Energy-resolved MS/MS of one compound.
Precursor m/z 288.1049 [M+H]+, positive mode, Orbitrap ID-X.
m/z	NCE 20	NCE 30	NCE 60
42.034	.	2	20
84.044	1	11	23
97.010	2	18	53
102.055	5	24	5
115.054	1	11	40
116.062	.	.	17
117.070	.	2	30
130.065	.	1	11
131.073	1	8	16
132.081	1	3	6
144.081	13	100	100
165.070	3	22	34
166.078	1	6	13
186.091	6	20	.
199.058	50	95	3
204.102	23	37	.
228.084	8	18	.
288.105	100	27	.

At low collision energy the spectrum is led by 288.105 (C16H18NO2S+); at high energy, 144.081 (C10H10N+) takes over.
1. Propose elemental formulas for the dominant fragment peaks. 228.084 C14H14NS+, 204.102 C12H14NO2+, 199.058 C13H11S+, 186.091 C12H12NO+, 144.081 C10H10N+, 131.073 C9H9N+, 130.065 C9H8N+, 117.070 C9H9+
2. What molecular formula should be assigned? C16H17NO2S
3. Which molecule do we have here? 3-(1-(Thiophen-2-yl)-3,4-dihydroisoquinolin-2(1h)-yl)propanoic acid
4. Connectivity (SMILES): C1Cc2ccccc2C(c2cccs2)N1CCC(=O)O
